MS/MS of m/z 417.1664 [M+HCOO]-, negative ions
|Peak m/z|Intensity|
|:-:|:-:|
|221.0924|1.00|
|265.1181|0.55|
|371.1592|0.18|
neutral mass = 372.1685
formula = C20H24N2O5
fragments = 265.1181 C13H17N2O4-; 221.0924 C11H13N2O3-
rdbe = 10
class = Pyridinecarboxylic acids and derivatives
smiles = CC(C)CC(=O)NCCn1cc(C(=O)O)c(=O)cc1C(O)c1ccccc1
instrument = Orbitrap ID-X
collision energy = NCE 15%
